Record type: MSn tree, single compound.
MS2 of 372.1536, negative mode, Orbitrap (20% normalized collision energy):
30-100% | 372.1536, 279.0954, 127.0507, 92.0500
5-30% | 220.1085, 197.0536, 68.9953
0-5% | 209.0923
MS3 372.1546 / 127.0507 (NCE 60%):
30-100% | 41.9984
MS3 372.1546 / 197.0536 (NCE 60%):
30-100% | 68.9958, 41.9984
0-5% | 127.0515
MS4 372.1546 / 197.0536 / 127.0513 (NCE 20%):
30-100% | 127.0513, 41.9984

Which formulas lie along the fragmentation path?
C17H21F3N3O3-, minus C12H14F3NO gives C5H7N2O2-
- Which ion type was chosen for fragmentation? [M-H]-
- Neutral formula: C17H22F3N3O3
- Top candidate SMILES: CC(C)(NC(=O)C(F)(F)F)C(=O)N1CCC(O)(Cc2ccccn2)CC1
